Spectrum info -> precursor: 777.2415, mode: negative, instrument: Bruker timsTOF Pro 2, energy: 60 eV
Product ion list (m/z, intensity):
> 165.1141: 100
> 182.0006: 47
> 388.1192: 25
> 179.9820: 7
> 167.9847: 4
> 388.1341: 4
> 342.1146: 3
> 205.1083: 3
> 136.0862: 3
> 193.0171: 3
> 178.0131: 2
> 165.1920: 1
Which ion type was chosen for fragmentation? [2M-H]-. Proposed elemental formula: C18H20ClN5O3. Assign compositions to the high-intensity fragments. 165.1141 C8H13N4-; 136.0862 C7H10N3-. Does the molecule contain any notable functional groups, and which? amide; lactam; benzene ring; piperidine; aryl chloride. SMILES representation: Cc1nc(C2CCCN(C(=O)CN3C(=O)COc4ccc(Cl)cc43)C2)n[nH]1.
